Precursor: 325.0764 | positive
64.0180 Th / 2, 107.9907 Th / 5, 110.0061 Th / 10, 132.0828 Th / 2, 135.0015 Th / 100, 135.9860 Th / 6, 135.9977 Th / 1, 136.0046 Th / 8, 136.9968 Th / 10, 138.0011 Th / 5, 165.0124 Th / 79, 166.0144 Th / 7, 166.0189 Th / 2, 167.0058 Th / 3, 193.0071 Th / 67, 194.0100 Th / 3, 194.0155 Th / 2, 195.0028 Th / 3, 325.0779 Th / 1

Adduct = [M+H]+
Candidate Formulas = C16H12N4O2S (+3.2 ppm), C12H17FO7S (+3.8 ppm), C15H14ClF5 (-4.0 ppm), C10H20ClF3N2S2 (-5.3 ppm), C17H13N2O3P (+8.5 ppm); 92 CHNOPSFCl formulas within 10 ppm
Formula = C16H12N4O2S
Smiles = Cc1ccc(-c2noc(Cn3cnc4sccc4c3=O)n2)cc1
Name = 3-{[3-(4-methylphenyl)-1,2,4-oxadiazol-5-yl]methyl}-3H,4H-thieno[2,3-d]pyrimidin-4-one
Instrument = Bruker timsTOF Pro 2
Collision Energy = stepped 20/40/60 eV
Ccs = 174.7
